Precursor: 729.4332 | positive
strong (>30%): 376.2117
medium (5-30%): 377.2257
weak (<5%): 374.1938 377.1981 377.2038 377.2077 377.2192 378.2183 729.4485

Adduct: [2M+Na]+
Formula: C20H27N5O
Precursor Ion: C40H54N10NaO2+
Instrument: Bruker timsTOF Pro 2
Collision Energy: 20 eV
Ccs: 278.4
